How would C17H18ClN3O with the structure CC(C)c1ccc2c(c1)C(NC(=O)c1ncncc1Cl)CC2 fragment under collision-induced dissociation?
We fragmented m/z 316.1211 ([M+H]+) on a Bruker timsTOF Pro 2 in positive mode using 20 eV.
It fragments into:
strong (>30%): 174.1285 [C12H16N+]
medium (5-30%): 115.0064 [C4H4ClN2+] 158.0119 [C5H5ClN3O+]
weak (<5%): 316.1220 [C17H19ClN3O+] 130.0175 [C4H5ClN3+]
CCS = 187.2
